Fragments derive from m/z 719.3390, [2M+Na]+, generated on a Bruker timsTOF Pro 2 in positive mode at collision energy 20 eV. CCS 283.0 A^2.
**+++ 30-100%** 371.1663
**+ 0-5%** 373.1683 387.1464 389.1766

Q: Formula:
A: C18H22F2N4O
